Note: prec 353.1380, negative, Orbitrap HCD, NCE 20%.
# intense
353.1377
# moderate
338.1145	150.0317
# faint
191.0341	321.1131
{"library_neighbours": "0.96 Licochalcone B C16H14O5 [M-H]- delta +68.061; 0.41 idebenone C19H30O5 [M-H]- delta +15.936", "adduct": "[M-H]-", "formula": "C21H22O5", "precursor_ion": "C21H21O5-", "fragments": "338.1145 C20H18O5-, 191.0341 C10H7O4-, 150.0317 C8H6O3-", "neutral_losses": "CH3 (a methyl radical) to 338.1145", "class": "Linear 1,3-diarylpropanoids / Chalcones and dihydrochalcones", "np_class": "Shikimates and Phenylpropanoids > Flavonoids", "smiles": "COc1c(C=CC(=O)c2ccc(O)c(CC=C(C)C)c2)ccc(O)c1O", "name": "Licochalcone D", "main_genus": "Glycyrrhiza"}
